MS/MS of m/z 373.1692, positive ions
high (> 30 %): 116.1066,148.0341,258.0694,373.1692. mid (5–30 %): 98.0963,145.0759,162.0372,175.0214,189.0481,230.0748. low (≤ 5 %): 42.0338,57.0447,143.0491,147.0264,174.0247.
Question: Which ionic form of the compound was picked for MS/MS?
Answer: [M+H]+
Question: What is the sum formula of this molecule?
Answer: C19H24N4O2S
Question: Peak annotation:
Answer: 258.0694 C13H12N3OS+, 230.0748 C12H12N3S+, 116.1066 C6H14NO+
Question: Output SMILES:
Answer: Cc1cccc(C(c2sc3nc(C)nn3c2O)N2CC(C)OC(C)C2)c1
Question: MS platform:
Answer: Orbitrap ID-X
Question: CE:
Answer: merged NCE 15/20/60
